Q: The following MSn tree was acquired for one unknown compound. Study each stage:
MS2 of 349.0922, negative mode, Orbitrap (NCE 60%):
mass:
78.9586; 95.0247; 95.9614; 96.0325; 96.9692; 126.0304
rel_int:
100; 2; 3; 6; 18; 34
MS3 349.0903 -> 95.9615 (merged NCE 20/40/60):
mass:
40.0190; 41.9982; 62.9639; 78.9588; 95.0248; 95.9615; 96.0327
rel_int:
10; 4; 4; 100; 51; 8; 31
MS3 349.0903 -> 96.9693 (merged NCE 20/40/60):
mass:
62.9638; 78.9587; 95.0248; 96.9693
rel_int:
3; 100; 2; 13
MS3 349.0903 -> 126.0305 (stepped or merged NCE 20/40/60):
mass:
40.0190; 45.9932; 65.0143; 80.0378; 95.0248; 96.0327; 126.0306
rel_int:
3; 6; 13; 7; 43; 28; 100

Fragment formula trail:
C11H18N4O7P- -(C11H17N4O3)-> HO4P-
C11H18N4O7P- -(C11H16N4O3)-> H2O4P-
C11H18N4O7P- -(C7H14NO5P)-> C4H4N3O2-
Adduct	[M-H]-
Formula	C11H19N4O7P
Smiles	n1cc([N+](=O)[O-])n(CC(CN2CCOCC2)OP(=O)(O)O)c1C
Name	Dextrorotation nimorazole phosphate ester
